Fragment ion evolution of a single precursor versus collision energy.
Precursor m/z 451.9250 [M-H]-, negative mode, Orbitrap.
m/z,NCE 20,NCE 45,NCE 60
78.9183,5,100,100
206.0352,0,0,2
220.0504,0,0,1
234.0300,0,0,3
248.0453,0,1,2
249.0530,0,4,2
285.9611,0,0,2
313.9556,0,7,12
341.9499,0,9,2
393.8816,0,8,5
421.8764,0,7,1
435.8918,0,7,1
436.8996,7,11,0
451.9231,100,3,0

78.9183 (Br-) becomes the base peak at high energy, while 451.9231 (C16H12Br2N3O3-) holds that role at low energy.
- Which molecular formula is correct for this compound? C16H13Br2N3O3
- Proposed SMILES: c1c(Nc2ncnc3cc(OC)c(OC)cc23)cc(Br)c(O)c1Br
- Structure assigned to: WHI-P97
